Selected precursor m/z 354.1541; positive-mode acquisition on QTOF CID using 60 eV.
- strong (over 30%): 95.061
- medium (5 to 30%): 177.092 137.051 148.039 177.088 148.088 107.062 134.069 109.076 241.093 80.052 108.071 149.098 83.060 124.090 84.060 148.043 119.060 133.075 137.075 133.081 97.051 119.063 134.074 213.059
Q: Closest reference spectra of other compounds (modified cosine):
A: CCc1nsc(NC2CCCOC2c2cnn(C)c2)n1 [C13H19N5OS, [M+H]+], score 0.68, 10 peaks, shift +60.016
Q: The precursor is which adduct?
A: [M+H]+
Q: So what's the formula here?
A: C16H18F3N5O
Q: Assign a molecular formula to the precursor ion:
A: C16H19F3N5O+
Q: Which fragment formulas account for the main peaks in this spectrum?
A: 241.093 C12H12F3N2+; 137.051 C7H6FN2+; 134.069 C7H8N3+; 109.076 C6H9N2+; 95.061 C5H7N2+
Q: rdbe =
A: 9
Q: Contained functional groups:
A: lactam, secondary amine, pyridine, pyrazole, trifluoromethyl
Q: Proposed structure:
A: Cn1cc(C2NC(=O)CCC2NCc2ncccc2C(F)(F)F)cn1
